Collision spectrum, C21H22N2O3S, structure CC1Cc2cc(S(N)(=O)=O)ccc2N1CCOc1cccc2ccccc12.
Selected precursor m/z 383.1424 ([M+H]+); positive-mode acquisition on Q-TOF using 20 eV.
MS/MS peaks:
big peaks [>30%]: 239.086 383.144
mid-size peaks [5-30%]: 159.105 303.163
CCS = 193.2
